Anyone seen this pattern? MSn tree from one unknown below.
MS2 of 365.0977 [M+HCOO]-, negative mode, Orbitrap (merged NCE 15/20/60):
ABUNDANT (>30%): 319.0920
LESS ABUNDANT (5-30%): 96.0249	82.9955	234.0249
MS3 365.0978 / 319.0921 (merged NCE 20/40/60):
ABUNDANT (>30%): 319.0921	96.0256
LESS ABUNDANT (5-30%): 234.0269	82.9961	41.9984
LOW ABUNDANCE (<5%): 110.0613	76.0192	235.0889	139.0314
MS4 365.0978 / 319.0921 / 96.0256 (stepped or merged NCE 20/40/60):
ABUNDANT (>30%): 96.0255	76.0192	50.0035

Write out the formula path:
C17H18FN2O4S-, minus CH2O2 gives C16H16FN2O2S-, minus C11H13NO2S gives C5H3FN-
Q: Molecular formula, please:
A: C16H17FN2O2S
Q: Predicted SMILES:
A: c1(C(NC(=O)c2cncc(F)c2)C2CCOCC2)cccs1
